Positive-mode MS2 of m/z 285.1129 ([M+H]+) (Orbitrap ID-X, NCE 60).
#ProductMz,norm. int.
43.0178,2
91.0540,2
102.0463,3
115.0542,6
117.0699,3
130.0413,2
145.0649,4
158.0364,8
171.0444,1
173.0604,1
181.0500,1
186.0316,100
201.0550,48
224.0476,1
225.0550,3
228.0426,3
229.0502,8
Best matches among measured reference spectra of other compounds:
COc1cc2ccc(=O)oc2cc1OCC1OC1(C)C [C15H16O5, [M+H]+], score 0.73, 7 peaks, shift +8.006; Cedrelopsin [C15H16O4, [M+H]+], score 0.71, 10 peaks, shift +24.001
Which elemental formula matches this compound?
C17H16O4
Degrees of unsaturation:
10
What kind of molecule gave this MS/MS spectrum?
Furanocoumarins
Molecule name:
Swietenocoumarin B
Can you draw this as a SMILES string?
COc1c2ccoc2c(CC=C(C)C)c2oc(=O)ccc12
In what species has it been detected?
Dorstenia gigas, Chloroxylon faho
